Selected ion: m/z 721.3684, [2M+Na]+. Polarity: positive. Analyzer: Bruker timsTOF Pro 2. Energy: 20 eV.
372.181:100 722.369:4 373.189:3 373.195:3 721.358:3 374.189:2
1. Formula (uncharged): C20H23N5O
2. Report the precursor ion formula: C40H46N10NaO2+
